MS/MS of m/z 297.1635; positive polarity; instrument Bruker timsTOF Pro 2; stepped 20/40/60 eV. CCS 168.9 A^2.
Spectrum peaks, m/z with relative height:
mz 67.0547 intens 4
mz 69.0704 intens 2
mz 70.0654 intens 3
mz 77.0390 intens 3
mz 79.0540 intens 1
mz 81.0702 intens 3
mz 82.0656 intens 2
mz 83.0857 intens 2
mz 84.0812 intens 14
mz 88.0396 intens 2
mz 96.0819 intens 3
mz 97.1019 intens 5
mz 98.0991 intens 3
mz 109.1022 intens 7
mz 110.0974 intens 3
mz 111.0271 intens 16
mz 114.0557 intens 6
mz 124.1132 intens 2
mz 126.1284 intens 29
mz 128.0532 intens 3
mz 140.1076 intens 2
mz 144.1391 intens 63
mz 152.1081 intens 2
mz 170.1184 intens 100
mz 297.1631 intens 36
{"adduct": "[M+H]+", "formula": "C15H24N2O2S", "groups": "alcohol; urea; piperidine; thiophene", "smiles": "CCC1(CO)CCN(C(=O)NCCc2ccsc2)CC1", "name": "4-ethyl-4-(hydroxymethyl)-N-[2-(thiophen-3-yl)ethyl]piperidine-1-carboxamide"}
